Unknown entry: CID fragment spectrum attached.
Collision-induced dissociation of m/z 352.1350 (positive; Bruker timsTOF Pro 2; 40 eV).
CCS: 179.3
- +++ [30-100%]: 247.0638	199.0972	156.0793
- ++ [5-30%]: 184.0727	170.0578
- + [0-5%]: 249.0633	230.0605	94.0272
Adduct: [M+Na]+
Formula: C19H23NO2S
Smiles: Cc1ccc(CS(=O)CC(=O)NCCc2ccccc2C)cc1
